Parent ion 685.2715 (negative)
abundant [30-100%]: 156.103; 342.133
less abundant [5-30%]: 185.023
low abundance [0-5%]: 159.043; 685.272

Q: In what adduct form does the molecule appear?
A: [2M-H]-
Q: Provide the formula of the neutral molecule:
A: C17H20F3NO3
Q: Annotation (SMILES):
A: O=C(O)CC1CCCN(C(=O)Cc2ccc(C(F)(F)F)cc2)CC1
Q: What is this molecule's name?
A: 2-(1-{2-[4-(trifluoromethyl)phenyl]acetyl}azepan-4-yl)acetic acid
Q: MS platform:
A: Bruker timsTOF Pro 2
Q: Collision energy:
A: stepped 20/40/60 eV
Q: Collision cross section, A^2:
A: 253.5
